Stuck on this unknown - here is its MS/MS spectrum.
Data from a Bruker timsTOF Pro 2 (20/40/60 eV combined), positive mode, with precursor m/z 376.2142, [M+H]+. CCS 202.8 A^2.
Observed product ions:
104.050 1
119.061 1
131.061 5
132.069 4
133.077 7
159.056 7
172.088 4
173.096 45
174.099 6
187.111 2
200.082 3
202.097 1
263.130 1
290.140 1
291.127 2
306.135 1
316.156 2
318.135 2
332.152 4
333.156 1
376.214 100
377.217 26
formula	C22H25N5O
smiles	Cc1nc(C)n(-c2ccc(C(=O)N3CC(C(C)C)Nc4ccccc43)cc2)n1
